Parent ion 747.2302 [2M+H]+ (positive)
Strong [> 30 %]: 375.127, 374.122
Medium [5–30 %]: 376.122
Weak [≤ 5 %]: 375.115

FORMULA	C15H23N3O4S2
PRECURSOR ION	C30H47N6O8S4+
INSTRUMENT	Bruker timsTOF Pro 2
COLLISION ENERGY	40 eV
CCS	241.2
